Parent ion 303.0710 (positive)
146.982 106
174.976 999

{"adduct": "[M+H]+", "candidate_formulas": "C13H13ClF2N2O2 (+1.2 ppm), C16H15ClN2S (-2.4 ppm), C11H18ClF2O3P (-4.3 ppm), C10H19FO5S2 (-6.9 ppm), C15H20Cl2S (-8.5 ppm); 56 CHNOPSFCl formulas within 10 ppm", "formula": "C13H13ClF2N2O2", "precursor_ion": "C13H14ClF2N2O2+", "fragments": "174.976 C7H2ClF2O+, 146.982 C6H2ClF2+", "smiles": "CC1CN(C(=O)c2cc(F)c(Cl)cc2F)CC1C(N)=O", "instrument": "Bruker timsTOF Pro 2", "collision_energy": "40 eV", "ccs": "162.4"}
